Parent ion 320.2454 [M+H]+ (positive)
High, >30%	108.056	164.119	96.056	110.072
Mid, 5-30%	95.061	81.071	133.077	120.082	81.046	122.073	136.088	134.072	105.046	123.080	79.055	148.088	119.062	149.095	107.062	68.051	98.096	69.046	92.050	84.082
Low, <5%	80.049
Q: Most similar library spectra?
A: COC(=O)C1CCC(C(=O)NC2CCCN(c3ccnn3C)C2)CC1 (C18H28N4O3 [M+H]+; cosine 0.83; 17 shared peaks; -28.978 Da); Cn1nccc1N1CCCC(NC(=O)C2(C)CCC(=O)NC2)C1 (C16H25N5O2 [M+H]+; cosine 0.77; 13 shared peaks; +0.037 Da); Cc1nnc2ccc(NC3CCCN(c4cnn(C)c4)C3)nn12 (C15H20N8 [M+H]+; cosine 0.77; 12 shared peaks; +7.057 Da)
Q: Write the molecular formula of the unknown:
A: C17H29N5O
Q: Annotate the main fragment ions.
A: 164.119 C9H14N3+, 108.056 C5H6N3+, 96.056 C4H6N3+
Q: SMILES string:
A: CC(=O)NC1CCC(NC2CCCN(c3ccnn3C)C2)CC1
Q: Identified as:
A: N-(4-{[1-(1-methyl-1H-pyrazol-5-yl)piperidin-3-yl]amino}cyclohexyl)acetamide
Q: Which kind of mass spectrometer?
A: Bruker timsTOF Pro 2
Q: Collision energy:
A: 60 eV
Q: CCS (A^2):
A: 186.3
